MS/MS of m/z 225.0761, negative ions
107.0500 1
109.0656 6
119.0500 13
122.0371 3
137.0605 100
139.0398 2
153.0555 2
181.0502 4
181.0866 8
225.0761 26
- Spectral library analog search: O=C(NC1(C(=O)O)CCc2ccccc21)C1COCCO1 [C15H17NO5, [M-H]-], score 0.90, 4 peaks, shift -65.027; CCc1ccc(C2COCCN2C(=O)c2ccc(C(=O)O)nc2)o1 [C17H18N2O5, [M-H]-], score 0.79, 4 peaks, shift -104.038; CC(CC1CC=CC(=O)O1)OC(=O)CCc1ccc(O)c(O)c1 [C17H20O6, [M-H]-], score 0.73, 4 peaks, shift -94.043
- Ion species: [M-H]-
- What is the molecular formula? C11H14O5
- What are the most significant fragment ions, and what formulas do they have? 181.0866 C10H13O3-, 181.0502 C9H9O4-, 137.0605 C8H9O2-, 119.0500 C8H7O-, 109.0656 C7H9O-
- 2D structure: Cc1c(O)c2c(oc1=O)C(C)(O)C(C)OC2
- Instrument: Orbitrap ID-X
- Collision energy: NCE 30
